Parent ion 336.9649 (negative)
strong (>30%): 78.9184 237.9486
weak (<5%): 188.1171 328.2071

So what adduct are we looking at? [M-H]-. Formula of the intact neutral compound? C13H11BrN2O2S. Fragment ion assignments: 237.9486 C9H5BrNO2-; 78.9184 Br-. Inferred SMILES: O=C(CNC(=O)c1ccc(Br)cc1)Nc1ccsc1. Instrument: Bruker timsTOF Pro 2. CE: 40 eV. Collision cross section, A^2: 189.9.
